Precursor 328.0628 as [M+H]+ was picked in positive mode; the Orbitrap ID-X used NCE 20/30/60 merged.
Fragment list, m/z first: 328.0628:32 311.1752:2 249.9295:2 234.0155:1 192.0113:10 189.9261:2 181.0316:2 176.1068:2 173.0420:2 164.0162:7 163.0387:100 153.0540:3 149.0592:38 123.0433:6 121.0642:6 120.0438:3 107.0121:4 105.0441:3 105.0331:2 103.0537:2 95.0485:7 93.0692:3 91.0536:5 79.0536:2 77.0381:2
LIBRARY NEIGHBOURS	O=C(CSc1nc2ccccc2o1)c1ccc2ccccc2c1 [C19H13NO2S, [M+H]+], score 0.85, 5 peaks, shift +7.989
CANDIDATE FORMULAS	C17H13NO4S (-3.1 ppm), C11H12F3NO7 (-3.2 ppm), C8H15FN5O4PS (-3.4 ppm); 42 CHNOPSFCl formulas within 5 ppm
FORMULA	C17H13NO4S
FRAGMENTS	192.0113 C9H6NO2S+, 164.0162 C8H6NOS+, 163.0387 C9H7O3+, 149.0592 C9H9O2+, 95.0485 C6H7O+
SMILES	O=C(CSc1nc2ccccc2o1)c1ccc2c(c1)OCCO2
